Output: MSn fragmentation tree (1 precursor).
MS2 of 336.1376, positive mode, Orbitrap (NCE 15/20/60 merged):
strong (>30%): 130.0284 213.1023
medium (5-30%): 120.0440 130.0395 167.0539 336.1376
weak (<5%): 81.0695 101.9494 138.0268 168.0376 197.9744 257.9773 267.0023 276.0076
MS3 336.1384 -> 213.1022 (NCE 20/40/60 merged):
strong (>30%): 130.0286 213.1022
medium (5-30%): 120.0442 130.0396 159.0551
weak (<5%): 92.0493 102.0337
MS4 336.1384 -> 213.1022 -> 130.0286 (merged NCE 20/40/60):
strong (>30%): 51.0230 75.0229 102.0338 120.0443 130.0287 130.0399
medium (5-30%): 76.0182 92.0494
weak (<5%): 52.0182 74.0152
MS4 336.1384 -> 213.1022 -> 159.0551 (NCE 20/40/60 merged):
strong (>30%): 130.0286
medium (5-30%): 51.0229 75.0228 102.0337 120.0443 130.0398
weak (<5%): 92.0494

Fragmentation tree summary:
C16H22N3O3S+ -(C3H9NO2S)-> C13H13N2O+ -(C5H9N)-> C8H4NO+
C16H22N3O3S+ -(C3H9NO2S)-> C13H13N2O+ -(C4H6)-> C9H7N2O+
In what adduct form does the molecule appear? [M+H]+
So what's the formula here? C16H21N3O3S
Tentative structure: O=S(=O)(CC)N(C)C1CCN(C(=O)c2cccc(C#N)c2)CC1
